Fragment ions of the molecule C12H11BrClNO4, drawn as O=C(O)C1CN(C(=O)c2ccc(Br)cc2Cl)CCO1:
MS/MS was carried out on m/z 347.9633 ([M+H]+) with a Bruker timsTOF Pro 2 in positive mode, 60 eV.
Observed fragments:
108.9842 3 C6H2Cl+
109.9925 45 C6H3Cl+
155.9353 2
188.9113 100 C6H3BrCl+
216.9054 69 C7H3BrClO+
218.9146 5
CCS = 163.3
